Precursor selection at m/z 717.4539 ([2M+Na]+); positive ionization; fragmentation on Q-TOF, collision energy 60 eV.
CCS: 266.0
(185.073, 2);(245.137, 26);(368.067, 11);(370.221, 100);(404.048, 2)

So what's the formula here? C18H29N5O2. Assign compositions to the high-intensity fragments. 370.221 C18H29N5NaO2+, 245.137 C11H18N4NaO+. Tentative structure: CC(C)n1ccc(C(=O)N2CCN(C(=O)NC3CCCCC3)CC2)n1.
